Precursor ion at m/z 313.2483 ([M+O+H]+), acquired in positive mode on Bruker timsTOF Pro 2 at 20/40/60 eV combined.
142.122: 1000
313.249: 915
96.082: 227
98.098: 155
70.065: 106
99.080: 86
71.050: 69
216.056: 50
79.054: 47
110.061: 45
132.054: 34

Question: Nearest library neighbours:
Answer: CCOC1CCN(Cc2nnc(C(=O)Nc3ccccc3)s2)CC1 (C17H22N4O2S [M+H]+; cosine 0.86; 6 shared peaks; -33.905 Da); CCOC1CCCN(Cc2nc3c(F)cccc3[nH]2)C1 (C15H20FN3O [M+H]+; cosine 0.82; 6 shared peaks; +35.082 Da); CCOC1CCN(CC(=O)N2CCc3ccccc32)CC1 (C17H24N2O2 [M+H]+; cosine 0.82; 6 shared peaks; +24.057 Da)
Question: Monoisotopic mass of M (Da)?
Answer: 296.2464
Question: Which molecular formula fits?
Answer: C17H32N2O2
Question: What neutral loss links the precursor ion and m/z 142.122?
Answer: C9H17NO2
Question: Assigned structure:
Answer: C1CCCCN1C1(CNC(=O)C(C)(C)OC)CCCCC1
